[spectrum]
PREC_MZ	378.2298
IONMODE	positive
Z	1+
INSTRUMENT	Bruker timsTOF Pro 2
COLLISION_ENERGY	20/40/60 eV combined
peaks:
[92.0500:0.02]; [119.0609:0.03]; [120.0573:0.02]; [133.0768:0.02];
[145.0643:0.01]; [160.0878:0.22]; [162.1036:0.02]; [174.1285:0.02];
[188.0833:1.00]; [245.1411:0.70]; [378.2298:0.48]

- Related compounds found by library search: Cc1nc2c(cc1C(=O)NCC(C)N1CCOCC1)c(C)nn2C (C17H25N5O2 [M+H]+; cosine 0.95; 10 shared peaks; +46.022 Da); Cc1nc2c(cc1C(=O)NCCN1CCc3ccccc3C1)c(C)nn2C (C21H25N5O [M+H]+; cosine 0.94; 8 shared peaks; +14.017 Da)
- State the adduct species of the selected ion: [M+H]+
- Candidate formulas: C19H36FNOS2 (+0.8 ppm), C21H32ClN3O (-2.3 ppm), C22H27N5O (+2.6 ppm), C14H28F5N5O (+3.0 ppm), C22H32FNOS (+9.7 ppm); 31 CHNOPSFCl formulas within 10 ppm
- Predicted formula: C22H27N5O
- Key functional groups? amide, tertiary amine, benzene ring, pyridine, pyrazole
- SMILES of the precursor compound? Cc1nc2c(cc1C(=O)NCC(C)N1CCc3ccccc3C1)c(C)nn2C
- Which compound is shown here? 1,3,6-trimethyl-N-[2-(1,2,3,4-tetrahydroisoquinolin-2-yl)propyl]-1H-pyrazolo[3,4-b]pyridine-5-carboxamide
